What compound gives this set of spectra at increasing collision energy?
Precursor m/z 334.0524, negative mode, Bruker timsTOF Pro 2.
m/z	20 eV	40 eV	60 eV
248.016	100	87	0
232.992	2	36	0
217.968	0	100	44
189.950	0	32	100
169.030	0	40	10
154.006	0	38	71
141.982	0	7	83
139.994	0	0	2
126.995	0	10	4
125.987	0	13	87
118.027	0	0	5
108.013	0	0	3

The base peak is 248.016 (C9H11ClNO3S-) when the collision energy is low and 189.950 (C6H3ClO3S-) when it is high.
- Determine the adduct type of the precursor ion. [M-H]-
- Peak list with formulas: 248.016 C9H11ClNO3S-, 217.968 C7H5ClNO3S-, 189.950 C6H3ClO3S-
- Top-ranked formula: C13H18ClNO5S
- SMILES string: CCN(C(C)CC(=O)O)S(=O)(=O)c1ccc(OC)c(Cl)c1
